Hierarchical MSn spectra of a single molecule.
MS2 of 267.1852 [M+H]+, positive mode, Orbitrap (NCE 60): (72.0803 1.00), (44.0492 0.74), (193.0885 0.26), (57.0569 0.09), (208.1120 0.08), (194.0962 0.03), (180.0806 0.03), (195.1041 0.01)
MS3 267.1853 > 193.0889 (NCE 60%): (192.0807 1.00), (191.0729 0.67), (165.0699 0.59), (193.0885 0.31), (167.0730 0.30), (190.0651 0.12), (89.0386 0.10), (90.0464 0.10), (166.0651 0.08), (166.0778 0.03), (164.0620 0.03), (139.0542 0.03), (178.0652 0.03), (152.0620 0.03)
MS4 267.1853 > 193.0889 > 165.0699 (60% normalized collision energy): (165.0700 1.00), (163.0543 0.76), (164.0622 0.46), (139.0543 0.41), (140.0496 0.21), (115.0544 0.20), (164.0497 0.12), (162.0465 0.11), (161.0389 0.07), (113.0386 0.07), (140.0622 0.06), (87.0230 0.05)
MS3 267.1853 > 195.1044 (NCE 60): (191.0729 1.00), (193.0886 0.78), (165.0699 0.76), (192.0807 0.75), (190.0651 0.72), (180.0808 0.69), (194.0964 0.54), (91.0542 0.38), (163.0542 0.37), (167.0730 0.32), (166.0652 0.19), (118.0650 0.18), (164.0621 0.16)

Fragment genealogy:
C18H23N2+ -(C4H12N)-> C14H11N+ -(CH2N)-> C13H9+
C18H23N2+ -(C4H10N)-> C14H13N+
Formula: C18H22N2
Class: Dibenzazepines
Smiles: CNCCCN1c2ccccc2CCc2ccccc21
Name: desipramine
